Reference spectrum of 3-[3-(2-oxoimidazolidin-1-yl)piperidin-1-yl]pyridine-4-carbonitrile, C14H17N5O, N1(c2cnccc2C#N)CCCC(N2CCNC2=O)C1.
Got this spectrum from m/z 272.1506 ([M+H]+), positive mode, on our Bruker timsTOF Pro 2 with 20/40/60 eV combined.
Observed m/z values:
76.0189 4 C5H2N+
103.0297 11 C6H3N2+
130.0412 14 C7H4N3+
132.0565 13 C7H6N3+
144.0593 7
158.0728 8 C9H8N3+
169.0764 10 C11H9N2+
170.0732 9 C10H8N3+
171.0798 5
186.1031 100 C11H12N3+
272.1514 44 C14H18N5O+
